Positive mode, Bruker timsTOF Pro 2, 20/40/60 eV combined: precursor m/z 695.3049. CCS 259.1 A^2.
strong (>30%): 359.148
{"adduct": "[2M+Na]+", "neutral_mass": "336.1586", "formula": "C19H20N4O2"}
